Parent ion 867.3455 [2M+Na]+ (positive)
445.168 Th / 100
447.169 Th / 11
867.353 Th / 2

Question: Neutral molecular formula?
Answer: C23H26N4O2S
Question: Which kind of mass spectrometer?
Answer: Bruker timsTOF Pro 2
Question: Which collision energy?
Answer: stepped 20/40/60 eV
Question: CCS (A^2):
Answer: 284.8
